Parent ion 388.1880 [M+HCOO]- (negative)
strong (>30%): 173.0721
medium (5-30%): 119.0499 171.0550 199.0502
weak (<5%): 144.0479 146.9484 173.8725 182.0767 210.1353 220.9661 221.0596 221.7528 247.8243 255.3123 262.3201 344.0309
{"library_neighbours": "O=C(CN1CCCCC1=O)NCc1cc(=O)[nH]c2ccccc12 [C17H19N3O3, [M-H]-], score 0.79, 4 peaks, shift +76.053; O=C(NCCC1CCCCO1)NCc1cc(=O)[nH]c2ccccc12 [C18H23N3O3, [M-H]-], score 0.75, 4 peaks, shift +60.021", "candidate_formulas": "C19H25N3O3 (+0.6 ppm), C13H31Cl2N5O (-2.2 ppm), C16H29ClF3NO (+2.4 ppm), C13H27F2N3O5 (-6.1 ppm), C12H30FN5OS2 (+6.5 ppm); 39 CHNOPSFCl formulas within 10 ppm", "formula": "C19H25N3O3", "fragments": "199.0502 C11H7N2O2-; 173.0721 C10H9N2O-; 171.0550 C10H7N2O-", "smiles": "CC1(C)CC(NC(=O)NCc2coc(-c3ccccc3)n2)C(C)(C)O1", "instrument": "Bruker timsTOF Pro 2", "collision_energy": "40 eV", "ccs": "205.5"}
